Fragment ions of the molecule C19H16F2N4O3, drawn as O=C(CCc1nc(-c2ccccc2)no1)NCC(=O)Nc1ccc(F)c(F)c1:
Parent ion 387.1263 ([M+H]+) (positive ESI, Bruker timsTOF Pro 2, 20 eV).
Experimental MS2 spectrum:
| mz | intensity |
| ---: | ---: |
| 201.0664 | 100 |
| 258.0878 | 35 |
| 230.0929 | 25 |
| 173.0719 | 23 |
| 112.0402 | 10 |
| 269.0739 | 8 |
| 387.1275 | 5 |
| 140.0352 | 4 |
CCS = 182.1
